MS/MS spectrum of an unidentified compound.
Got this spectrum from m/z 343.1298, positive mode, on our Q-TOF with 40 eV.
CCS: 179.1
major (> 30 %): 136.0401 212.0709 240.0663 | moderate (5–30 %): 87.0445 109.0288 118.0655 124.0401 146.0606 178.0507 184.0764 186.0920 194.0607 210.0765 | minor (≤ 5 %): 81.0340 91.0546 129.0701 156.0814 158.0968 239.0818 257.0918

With [M+H]+ as the ion type, we get M = 343.1298 - 1.0073 = 342.1225.
Against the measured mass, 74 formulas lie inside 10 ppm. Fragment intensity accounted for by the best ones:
C11H18N8O3S +0.8 ppm, 71%
C18H18N2O5 +2.8 ppm, 100%
C16H15FN6O2 -4.5 ppm, 94%
C13H19ClN6O3 +5.3 ppm, 96%
The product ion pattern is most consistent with C18H18N2O5 (mass error +2.8 ppm, RDBE 11).
MS2 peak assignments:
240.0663 C14H10NO3+, loss of C4H9NO2
212.0709 C13H10NO2+, loss of C5H9NO3
136.0401 C7H6NO2+, loss of C11H13NO3
118.0655 C8H8N+, loss of C10H11NO5
109.0288 C6H5O2+, loss of C12H14N2O3
Assigned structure COC(=O)CCNC(=O)c1occc1CN1C(=O)Cc2ccccc21; molecular formula C18H18N2O5.
